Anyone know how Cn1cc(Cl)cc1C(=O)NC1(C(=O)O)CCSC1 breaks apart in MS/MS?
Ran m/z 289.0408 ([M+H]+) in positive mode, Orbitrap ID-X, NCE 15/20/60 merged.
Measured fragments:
51.0227;3 78.0334;11 86.9992;12 96.0440;4 102.0372;24 114.0102;14 142.0054;100 289.0419;6
